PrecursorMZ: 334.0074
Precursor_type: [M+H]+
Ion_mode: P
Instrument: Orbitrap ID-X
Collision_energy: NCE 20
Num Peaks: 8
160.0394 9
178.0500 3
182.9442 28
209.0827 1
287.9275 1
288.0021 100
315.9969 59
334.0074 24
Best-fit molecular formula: C15H12BrNO3. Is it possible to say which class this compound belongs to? Benzenoids > Benzene and substituted derivatives > Benzophenones. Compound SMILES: O=C(O)Cc1cccc(C(=O)c2ccc(Br)cc2)c1N. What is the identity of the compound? Bromfenac.
